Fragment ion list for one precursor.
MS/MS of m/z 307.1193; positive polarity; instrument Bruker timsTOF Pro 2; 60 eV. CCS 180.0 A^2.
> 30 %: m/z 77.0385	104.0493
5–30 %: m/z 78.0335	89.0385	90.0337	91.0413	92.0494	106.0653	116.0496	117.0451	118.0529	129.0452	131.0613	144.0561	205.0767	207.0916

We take [M+H]+, so the intact neutral weighs 307.1193 - 1.0073 = 306.1120 Da.
Against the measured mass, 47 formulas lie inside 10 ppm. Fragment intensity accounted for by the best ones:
C10H14N10S -1.1 ppm, 92%
C17H14N4O2 +1.1 ppm, 100%
C10H11FN10O +6.2 ppm, 100%
Result: C17H14N4O2 (+1.1 ppm, RDBE 13). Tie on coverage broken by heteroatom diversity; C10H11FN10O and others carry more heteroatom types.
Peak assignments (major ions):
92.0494 C6H6N+, loss of C11H9N3O2
91.0413 C6H5N+, loss of C11H10N3O2
90.0337 C6H4N+, loss of C11H11N3O2
78.0335 C5H4N+, loss of C12H11N3O2
77.0385 C6H5+, loss of C11H10N4O2; phenyl
Fragment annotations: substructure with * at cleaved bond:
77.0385 *c1ccccc1
The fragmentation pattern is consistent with Cn1nccc1C=Cc1nc(-c2ccccc2)ncc1C(=O)O, formula C17H14N4O2.
WARNING: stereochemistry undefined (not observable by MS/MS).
